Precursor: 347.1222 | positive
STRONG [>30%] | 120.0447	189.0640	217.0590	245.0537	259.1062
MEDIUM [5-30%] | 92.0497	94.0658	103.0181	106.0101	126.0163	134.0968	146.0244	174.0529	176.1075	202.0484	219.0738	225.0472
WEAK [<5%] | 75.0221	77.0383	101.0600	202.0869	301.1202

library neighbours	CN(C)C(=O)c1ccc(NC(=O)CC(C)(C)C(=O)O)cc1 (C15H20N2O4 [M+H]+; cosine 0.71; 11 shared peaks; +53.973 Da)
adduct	[M+H]+
neutral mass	346.1140
candidate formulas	C15H17F3N2O4 (+2.5 ppm), C14H22ClF3O4 (-2.7 ppm), C13H28ClO4PS (+4.3 ppm), C18H22N2OS2 (-7.0 ppm); 90 CHNOPSFCl formulas within 10 ppm
formula	C15H17F3N2O4
fragments	259.1062 C12H14F3N2O+; 245.0537 C10H8F3N2O2+; 217.0590 C9H8F3N2O+; 189.0640 C8H8F3N2+; 120.0447 C7H6NO+
smiles	CC(C)(CC(=O)Nc1ccc(C(=O)NCC(F)(F)F)cc1)C(=O)O
name	2,2-dimethyl-3-({4-[(2,2,2-trifluoroethyl)carbamoyl]phenyl}carbamoyl)propanoic acid
instrument	Bruker timsTOF Pro 2
collision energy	40 eV
ccs	186.2
